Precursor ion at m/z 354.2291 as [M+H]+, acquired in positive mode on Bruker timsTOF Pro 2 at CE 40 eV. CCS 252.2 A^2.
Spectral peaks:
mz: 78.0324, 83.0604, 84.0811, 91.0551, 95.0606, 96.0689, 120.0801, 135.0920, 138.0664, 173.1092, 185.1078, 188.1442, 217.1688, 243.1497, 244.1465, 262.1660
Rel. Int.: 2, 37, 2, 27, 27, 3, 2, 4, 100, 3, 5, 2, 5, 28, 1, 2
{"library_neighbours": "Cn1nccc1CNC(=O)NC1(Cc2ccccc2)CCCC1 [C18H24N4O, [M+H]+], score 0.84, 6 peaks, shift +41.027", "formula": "C20H27N5O", "groups": "tertiary amine; urea; benzene ring; pyrrolidine; imidazole", "smiles": "C1CN(Cc2ccccc2)CC12CCN(C(=O)NCc1cncn1C)C2"}
